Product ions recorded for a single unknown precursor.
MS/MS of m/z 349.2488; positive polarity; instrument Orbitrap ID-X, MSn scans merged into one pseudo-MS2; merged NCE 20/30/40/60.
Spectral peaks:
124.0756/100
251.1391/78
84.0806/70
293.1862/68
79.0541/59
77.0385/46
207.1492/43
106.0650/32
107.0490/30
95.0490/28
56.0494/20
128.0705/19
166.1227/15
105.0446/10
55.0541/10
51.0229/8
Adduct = [M+H]+
Formula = C20H32N2O3
Smiles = Cc1cc(N)c(OC(C)C)cc1C1CCN(C(=O)OC(C)(C)C)CC1
